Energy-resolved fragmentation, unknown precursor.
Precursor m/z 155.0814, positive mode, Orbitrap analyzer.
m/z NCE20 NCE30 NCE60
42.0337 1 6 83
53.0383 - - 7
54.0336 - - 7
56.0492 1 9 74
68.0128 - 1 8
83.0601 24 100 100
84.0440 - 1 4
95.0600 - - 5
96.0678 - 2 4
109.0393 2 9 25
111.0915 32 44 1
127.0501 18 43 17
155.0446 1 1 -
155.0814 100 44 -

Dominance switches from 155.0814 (C7H11N2O2+) to 83.0601 (C4H7N2+) across the collision energy range.
adduct: [M+H]+
formula: C7H10N2O2
name: 1-Ethyl-3-methyl-1H-pyrazole-4-carboxylic acid
smiles: CCn1cc(C(=O)O)c(C)n1
